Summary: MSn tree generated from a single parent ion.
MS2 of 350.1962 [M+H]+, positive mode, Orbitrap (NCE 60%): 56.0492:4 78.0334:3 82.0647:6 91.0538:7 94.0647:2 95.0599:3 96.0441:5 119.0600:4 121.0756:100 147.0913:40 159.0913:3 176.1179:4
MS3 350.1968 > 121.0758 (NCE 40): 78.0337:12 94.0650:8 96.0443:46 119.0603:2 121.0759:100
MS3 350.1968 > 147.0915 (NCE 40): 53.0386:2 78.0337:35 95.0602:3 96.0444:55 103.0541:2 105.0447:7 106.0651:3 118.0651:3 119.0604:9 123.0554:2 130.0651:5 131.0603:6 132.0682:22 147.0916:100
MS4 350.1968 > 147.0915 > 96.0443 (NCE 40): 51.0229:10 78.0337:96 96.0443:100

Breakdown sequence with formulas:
C20H24N5O+ -(C13H15N3O)-> C7H9N2+
C20H24N5O+ -(C11H13N3O)-> C9H11N2+
{"formula": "C20H23N5O", "smiles": "O=C(CN1CCN(c2ccccn2)CC1)N1N=CCC1c1ccccc1", "name": "1-(5-phenyl-4,5-dihydro-1H-pyrazol-1-yl)-2-[4-(pyridin-2-yl)piperazin-1-yl]ethanone"}
